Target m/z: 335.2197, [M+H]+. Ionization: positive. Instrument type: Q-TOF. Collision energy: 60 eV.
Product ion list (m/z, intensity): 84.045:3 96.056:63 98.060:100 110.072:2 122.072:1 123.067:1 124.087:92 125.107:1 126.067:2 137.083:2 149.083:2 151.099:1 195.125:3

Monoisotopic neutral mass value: 334.2117. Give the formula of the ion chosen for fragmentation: C16H27N6O2+. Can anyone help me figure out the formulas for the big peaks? 195.125 C9H15N4O+, 124.087 C6H10N3+, 98.060 C5H8NO+, 96.056 C4H6N3+. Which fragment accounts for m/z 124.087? C6H10N3+. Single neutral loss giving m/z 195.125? C7H12N2O. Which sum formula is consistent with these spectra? C16H26N6O2. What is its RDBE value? 7. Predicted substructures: amide; tertiary amine; nitrile; morpholine. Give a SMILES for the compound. C(C)N(CC(C)C#N)C(=O)CN1CCOC(c2nncn2CC)C1. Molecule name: N-(2-cyano-2-methylethyl)-N-ethyl-2-[2-(4-ethyl-4H-1,2,4-triazol-3-yl)morpholin-4-yl]acetamide.
